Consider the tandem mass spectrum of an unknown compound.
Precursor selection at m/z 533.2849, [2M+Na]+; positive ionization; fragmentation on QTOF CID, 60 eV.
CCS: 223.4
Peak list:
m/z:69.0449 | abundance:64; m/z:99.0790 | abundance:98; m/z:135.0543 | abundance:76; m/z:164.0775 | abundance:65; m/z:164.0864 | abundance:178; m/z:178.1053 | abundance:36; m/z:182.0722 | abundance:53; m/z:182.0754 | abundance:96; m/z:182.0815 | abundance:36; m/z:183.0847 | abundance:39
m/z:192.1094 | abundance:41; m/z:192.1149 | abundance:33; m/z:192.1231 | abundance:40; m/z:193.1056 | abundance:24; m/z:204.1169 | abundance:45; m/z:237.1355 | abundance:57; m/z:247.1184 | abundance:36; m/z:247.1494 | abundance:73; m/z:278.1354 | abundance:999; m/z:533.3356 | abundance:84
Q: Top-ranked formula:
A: C13H21NO4
Q: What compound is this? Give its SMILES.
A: COCC1(C(=O)O)CCN(C(=O)C2CCCC2)C1
